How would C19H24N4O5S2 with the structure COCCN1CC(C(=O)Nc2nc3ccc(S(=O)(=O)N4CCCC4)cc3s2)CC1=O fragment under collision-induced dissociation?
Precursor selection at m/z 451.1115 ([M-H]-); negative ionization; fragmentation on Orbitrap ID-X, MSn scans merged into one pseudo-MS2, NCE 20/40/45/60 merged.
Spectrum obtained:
41.0144:3 56.9803:27 57.9756:29 64.0192:4 80.9804:6 82.9961:3 104.9805:3 106.9962:34 115.0303:3 147.0201:14 148.0101:100 149.9893:4 150.9971:43 164.0049:5 210.0882:3 211.9718:3 212.9796:3 282.0375:62 317.0837:13 451.1118:19
